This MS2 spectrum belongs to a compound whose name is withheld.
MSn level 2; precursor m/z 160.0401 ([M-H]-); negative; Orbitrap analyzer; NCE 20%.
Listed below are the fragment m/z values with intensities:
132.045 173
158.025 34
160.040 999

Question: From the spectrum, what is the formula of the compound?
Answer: C9H7NO2
Question: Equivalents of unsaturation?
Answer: 7
Question: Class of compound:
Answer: Indoles and derivatives / Hydroxyindoles
Question: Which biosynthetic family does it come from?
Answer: Alkaloids; Tryptophan alkaloids
Question: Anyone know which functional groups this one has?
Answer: aldehyde, phenol, benzene ring, indole
Question: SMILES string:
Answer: O=Cc1c[nH]c2cccc(O)c12
Question: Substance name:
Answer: 4-hydroxy-1H-indole-3-carbaldehyde
